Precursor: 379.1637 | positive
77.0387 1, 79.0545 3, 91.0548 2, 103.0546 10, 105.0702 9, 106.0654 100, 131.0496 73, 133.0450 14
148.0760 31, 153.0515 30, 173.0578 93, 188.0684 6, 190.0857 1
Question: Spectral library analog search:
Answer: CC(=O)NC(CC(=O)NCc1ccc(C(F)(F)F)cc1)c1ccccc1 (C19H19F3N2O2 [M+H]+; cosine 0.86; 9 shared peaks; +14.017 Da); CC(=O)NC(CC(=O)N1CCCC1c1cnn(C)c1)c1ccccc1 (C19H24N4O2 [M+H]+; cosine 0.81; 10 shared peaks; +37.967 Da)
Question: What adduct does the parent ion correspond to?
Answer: [M+H]+
Question: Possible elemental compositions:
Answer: C20H21F3N2O2 (+2.4 ppm), C18H18N8O2 (+3.0 ppm), C21H27ClO4 (-8.9 ppm); 101 CHNOPSFCl formulas within 10 ppm
Question: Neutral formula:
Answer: C20H21F3N2O2
Question: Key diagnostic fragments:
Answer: 91.0548 = benzyl/tropylium
Question: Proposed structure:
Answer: c1cccc(C(CC(=O)NC(C)c2cccc(C(F)(F)F)c2)NC(C)=O)c1
Question: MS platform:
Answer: Bruker timsTOF Pro 2
Question: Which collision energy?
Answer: 40 eV
Question: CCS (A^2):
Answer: 191.6
